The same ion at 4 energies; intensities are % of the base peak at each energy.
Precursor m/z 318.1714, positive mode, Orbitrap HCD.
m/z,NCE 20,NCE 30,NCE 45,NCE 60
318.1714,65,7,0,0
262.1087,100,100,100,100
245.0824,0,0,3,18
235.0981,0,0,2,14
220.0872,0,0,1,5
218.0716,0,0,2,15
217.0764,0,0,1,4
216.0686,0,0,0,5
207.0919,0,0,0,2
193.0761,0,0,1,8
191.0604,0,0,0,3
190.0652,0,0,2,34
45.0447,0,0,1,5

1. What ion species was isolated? [M+H]+
2. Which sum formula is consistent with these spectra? C19H19N5
3. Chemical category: Naphthalenes
4. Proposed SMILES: CC(C)(C)n1nc(-c2cccc3ccccc23)c2c(N)ncnc21
